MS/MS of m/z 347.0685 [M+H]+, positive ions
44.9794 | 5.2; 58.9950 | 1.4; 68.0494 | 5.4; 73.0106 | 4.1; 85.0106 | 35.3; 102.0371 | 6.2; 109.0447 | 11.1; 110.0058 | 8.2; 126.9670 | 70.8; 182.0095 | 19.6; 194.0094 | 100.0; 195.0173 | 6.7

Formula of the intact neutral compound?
C17H15FN2OS2
Any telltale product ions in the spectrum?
109.0447 = fluorobenzyl
SMILES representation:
Cc1nc(-c2cccs2)sc1CNC(=O)Cc1ccccc1F
Instrument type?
Orbitrap ID-X
Which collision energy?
NCE 60
